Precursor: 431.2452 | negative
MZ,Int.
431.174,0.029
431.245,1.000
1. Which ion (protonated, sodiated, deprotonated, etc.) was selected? [M-H]-
2. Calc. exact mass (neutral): 432.2525
3. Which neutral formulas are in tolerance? C26H32N4O2 (-0.1 ppm), C22H37FO7 (+0.3 ppm), C16H30F2N10O2 (+0.8 ppm); 44 CHNOPSFCl formulas within 5 ppm
4. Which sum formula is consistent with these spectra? C26H32N4O2
5. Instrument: Orbitrap ID-X
6. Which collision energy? NCE 20
